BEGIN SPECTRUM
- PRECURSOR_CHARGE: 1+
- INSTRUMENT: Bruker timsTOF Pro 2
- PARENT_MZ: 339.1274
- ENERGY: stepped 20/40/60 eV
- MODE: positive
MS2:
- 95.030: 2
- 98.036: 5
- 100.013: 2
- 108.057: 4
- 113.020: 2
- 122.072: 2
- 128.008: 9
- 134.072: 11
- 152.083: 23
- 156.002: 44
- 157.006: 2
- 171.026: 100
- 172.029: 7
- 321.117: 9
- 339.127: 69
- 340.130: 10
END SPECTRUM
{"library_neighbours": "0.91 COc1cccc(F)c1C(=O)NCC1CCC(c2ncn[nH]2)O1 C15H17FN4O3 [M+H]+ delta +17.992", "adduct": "[M+H]+", "neutral_mass": "338.1190", "formula": "C15H16F2N4O3", "precursor_ion": "C15H17F2N4O3+", "fragments": "321.117 C15H15F2N4O2+, 171.026 C8H5F2O2+", "neutral_losses": "H2O (water) to 321.117", "smiles": "COc1c(F)ccc(F)c1C(=O)NCC1CCC(c2ncn[nH]2)O1"}
